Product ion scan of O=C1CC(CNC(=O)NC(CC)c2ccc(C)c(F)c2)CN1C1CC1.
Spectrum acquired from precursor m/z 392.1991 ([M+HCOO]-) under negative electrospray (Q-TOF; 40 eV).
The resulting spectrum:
+++ (above 30% of base peak) | 109.0452
++ (5-30%) | 82.0302,151.0876,151.0917,184.0525,192.0818,347.1914,347.1969
CCS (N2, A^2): 198.5
